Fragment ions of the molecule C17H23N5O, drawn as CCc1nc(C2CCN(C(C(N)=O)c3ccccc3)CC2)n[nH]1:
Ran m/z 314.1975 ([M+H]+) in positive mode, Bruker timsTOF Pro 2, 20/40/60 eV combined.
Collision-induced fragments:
**Strong, 30-100%** 106.065 269.176 314.197
**Medium, 5-30%** 79.054 91.055 150.103 164.119 172.113 179.129 181.145
Collision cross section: 173.4
